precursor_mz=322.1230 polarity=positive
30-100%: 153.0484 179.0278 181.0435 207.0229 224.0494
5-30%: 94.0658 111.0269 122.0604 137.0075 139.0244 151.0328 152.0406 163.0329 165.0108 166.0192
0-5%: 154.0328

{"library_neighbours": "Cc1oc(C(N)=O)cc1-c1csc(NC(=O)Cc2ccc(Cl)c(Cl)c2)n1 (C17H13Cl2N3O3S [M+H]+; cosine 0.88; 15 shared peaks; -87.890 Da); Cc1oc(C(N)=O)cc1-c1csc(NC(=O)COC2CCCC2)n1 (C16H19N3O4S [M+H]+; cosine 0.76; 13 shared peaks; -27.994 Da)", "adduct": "[M+H]+", "formula": "C15H19N3O3S", "precursor_ion": "C15H20N3O3S+", "smiles": "CCC(C)CC(=O)Nc1nc(-c2cc(C(N)=O)oc2C)cs1", "instrument": "Bruker timsTOF Pro 2", "collision_energy": "40 eV", "ccs": "184.5"}
